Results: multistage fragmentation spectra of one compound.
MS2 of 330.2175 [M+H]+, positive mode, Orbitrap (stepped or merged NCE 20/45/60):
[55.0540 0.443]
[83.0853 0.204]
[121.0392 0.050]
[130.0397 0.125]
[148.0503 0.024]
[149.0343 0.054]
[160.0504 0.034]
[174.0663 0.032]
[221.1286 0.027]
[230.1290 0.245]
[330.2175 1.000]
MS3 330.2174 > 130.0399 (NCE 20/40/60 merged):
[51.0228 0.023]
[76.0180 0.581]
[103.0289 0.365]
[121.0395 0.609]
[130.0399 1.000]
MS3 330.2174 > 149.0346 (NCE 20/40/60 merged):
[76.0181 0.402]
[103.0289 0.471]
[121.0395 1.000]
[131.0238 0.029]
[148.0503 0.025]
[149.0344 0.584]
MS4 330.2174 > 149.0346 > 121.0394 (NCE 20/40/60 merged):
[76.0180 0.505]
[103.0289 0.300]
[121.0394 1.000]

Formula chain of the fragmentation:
C19H28N3O2+ -(C12H24O2)-> C7H4N3+
Formula: C19H27N3O2
Name: 2,6-Bis((R)-4-isobutyl-4,5-dihydrooxazol-2-yl)pyridine
Smiles: CC(C)CC1COC(c2cccc(C3=NC(CC(C)C)CO3)n2)=N1
